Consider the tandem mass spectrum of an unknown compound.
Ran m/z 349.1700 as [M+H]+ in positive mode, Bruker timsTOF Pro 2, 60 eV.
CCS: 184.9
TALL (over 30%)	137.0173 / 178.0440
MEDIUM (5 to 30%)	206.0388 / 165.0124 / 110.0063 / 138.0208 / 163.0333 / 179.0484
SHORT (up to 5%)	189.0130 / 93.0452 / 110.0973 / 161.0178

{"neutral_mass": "348.1620", "fragments": "206.0388 C9H8N3OS+, 178.0440 C8H8N3S+, 163.0333 C8H7N2S+", "formula": "C17H24N4O2S", "groups": "amide; methoxy; aniline nitrogen; thiophene; pyrimidine", "smiles": "COCC1CCCCN(C(=O)c2sc3nc(C)nc(N)c3c2C)C1", "name": "6-[3-(methoxymethyl)azepane-1-carbonyl]-2,5-dimethylthieno[2,3-d]pyrimidin-4-amine"}
